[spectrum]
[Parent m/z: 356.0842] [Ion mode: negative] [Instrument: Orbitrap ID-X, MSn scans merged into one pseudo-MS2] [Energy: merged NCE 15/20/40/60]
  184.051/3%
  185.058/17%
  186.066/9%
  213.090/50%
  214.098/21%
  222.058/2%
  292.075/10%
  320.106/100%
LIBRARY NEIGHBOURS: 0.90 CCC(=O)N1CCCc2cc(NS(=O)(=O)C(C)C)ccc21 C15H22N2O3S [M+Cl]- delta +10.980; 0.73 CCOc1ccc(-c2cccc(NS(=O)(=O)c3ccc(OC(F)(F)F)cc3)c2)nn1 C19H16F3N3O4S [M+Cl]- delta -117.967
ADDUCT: [M+Cl]-
FORMULA: C15H19N3O3S
SMILES: CCCS(=O)(=O)Nc1cccc(-c2ccc(OCC)nn2)c1
NAME: N-[3-(6-ethoxypyridazin-3-yl)phenyl]propane-1-sulfonamide
